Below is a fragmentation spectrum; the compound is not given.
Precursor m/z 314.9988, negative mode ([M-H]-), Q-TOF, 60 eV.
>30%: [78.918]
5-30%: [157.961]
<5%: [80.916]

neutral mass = 316.0059
fragments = 157.961 C5H5BrN-, 78.918 Br-
formula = C11H13BrN2O4
rdbe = 6
smiles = Cn1cc(Br)cc1C(=O)N1CCOCC1C(=O)O
